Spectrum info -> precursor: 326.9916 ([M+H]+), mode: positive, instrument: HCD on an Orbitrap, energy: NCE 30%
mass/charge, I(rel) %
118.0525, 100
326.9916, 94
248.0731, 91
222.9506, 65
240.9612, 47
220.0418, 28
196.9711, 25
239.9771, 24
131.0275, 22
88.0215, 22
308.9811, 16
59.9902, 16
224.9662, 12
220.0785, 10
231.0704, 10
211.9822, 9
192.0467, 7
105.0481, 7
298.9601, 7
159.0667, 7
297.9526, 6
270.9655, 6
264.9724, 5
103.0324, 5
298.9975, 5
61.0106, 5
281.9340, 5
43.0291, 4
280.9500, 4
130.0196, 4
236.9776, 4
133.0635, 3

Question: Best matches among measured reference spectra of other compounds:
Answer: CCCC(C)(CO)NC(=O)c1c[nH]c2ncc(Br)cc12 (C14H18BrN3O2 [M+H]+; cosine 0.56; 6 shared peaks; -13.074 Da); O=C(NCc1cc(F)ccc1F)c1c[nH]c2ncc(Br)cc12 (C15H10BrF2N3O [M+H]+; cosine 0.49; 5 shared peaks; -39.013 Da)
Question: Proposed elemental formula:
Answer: C11H11BrN4OS
Question: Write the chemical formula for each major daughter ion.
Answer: 308.9811 C11H10BrN4S+, 248.0731 C11H12N4OS+, 220.0418 C9H8N4OS+
Question: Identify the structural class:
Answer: Organosulfur compounds > Thioethers > Aryl thioethers
Question: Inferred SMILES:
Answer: CCSc1nc(=O)c(-c2cc(Br)ccc2N)n[nH]1
